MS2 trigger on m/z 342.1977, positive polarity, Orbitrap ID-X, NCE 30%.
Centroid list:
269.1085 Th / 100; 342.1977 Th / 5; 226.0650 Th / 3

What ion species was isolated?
[M+H]+
Composition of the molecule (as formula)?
C20H24FN3O
For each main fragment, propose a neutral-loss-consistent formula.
269.1085 C16H14FN2O+
Which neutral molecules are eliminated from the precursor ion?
C4H11N (diethylamine) to 269.1085
What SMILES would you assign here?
CCN(CC)CCN1C(=O)c2ccccc2NC1c1cccc(F)c1
